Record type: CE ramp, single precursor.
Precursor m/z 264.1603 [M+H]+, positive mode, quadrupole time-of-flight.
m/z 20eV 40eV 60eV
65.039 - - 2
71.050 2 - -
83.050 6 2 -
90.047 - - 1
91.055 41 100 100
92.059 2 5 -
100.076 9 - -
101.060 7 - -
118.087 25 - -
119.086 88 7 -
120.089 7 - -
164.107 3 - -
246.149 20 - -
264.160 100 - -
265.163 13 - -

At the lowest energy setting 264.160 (C15H22NO3+) is the base peak; at the highest, 91.055 (C7H7+) is.
Q: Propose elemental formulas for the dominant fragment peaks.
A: 246.149 C15H20NO2+; 119.086 C9H11+; 118.087 C5H12NO2+; 91.055 C7H7+
Q: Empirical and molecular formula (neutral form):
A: C15H21NO3
Q: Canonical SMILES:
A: CCC(C(=O)NC1(CO)CCOC1)c1ccccc1
